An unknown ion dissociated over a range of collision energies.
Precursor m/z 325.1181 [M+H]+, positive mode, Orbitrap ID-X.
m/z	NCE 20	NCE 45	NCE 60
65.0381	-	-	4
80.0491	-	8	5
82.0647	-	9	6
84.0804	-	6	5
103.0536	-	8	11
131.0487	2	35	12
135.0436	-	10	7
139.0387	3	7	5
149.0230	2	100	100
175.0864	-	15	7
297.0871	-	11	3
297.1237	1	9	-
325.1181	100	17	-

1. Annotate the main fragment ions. 297.0871 C16H13N2O4+, 175.0864 C10H11N2O+
2. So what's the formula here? C18H16N2O4
3. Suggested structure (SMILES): C1CCN(c2cc(-c3ccc4c(c3)OCO4)oc(=O)c2C#N)CC1
